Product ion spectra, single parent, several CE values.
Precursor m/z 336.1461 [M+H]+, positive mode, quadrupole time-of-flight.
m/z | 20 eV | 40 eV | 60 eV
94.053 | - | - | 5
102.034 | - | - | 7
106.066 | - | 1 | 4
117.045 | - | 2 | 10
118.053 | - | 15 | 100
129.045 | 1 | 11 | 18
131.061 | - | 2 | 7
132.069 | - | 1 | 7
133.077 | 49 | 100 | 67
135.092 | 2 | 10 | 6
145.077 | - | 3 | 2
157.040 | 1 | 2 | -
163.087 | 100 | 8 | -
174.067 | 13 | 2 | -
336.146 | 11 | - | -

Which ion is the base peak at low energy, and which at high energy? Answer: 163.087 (C9H11N2O+) and 118.053 (C7H6N2+), respectively.
MS2 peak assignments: 174.067 C9H8N3O+, 163.087 C9H11N2O+, 135.092 C8H11N2+, 133.077 C8H9N2+, 129.045 C8H5N2+, 118.053 C7H6N2+. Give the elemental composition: C18H17N5O2. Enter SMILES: O=C(NC1(c2ncccn2)CCOCC1)c1cnc2ccccc2n1. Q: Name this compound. N-[4-(pyrimidin-2-yl)oxan-4-yl]quinoxaline-2-carboxamide.
